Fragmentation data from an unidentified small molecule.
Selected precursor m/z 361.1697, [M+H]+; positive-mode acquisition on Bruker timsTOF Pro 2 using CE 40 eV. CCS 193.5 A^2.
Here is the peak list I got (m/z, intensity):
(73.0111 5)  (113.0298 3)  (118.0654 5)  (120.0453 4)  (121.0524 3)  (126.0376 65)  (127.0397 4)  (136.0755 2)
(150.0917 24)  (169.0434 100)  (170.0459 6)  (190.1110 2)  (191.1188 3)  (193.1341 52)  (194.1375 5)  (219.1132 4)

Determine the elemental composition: C18H24N4O2S. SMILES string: c1(N2CCN(C(=O)NCCc3ncc(C)s3)CC2)ccccc1OC.
